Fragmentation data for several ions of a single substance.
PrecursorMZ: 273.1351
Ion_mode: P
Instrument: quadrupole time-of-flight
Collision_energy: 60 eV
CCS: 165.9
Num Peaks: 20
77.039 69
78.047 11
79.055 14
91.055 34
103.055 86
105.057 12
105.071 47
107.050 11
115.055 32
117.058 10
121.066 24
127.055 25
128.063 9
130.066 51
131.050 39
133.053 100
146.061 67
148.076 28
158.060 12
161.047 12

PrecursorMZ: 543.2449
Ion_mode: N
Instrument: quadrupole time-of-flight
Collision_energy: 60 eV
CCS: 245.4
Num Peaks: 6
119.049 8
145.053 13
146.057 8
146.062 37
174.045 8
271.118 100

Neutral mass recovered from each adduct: 272.1278 from 273.1351 as [M+H]+, 272.1261 from 543.2449 as [2M-H]-.
Formula: C14H16N4O2
Fragments: from the [2M-H]- precursor, 271.118 C14H15N4O2-; 146.062 C9H8NO-; 145.053 C7H5N4-; 119.049 C8H7O-
Smiles: CCn1nncc1C(=O)N1CCc2ccc(O)cc2C1
Name: 2-(1-ethyl-1H-1,2,3-triazole-5-carbonyl)-1,2,3,4-tetrahydroisoquinolin-7-ol
